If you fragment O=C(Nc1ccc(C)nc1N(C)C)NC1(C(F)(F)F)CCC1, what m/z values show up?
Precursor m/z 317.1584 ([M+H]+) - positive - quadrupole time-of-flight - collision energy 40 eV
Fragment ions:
mz,intensity,formula
77.020,2,C3H3F2+
93.057,4,
103.036,10,C5H5F2+
107.060,3,C6H7N2+
108.069,6,C6H8N2+
109.076,22,C6H9N2+
123.042,2,C5H6F3+
134.048,2,C7H6N2O+
134.071,5,C7H8N3+
135.056,11,C7H7N2O+
135.079,6,
136.086,5,C7H10N3+
137.095,90,
148.087,2,C8H10N3+
150.103,7,C8H12N3+
152.119,100,
163.075,39,
176.083,3,C9H10N3O+
178.098,72,C9H12N3O+
Ion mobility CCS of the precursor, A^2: 170.0
